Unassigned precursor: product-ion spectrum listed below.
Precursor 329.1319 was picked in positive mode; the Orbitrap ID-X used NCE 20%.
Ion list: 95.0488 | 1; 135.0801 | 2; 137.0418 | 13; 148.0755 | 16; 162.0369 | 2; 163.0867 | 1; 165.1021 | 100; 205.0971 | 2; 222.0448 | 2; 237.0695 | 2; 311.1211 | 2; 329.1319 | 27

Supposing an [M+H]+ ion, M works out to 329.1319 - 1.0073 = 328.1246 Da.
Mass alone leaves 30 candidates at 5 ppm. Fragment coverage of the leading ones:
C18H20N2O2S +0.2 ppm, 99%
C10H16N8O5 +0.8 ppm, 99%
C8H18F2N8O2S +1.4 ppm, 99%
C15H21FN2O3S -3.3 ppm, 97%
C11H17FN8OS +4.9 ppm, 96%
C10H16N8O5 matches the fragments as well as C18H20N2O2S; still, the formula is C18H20N2O2S (+0.2 ppm, RDBE 10).
The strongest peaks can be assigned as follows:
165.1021 C9H13N2O+, loss of C9H8OS
148.0755 C9H10NO+, loss of C9H11NOS
137.0418 C8H9S+, loss of C10H12N2O2
Fragments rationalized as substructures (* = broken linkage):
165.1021 *NN=Cc1ccc(C)c(OC)c1
148.0755 *N=Cc1ccc(C)c(OC)c1
137.0418 *CSc1ccccc1C
Structure: COc1cc(C=NNC(=O)CSc2ccccc2C)ccc1C (C18H20N2O2S).
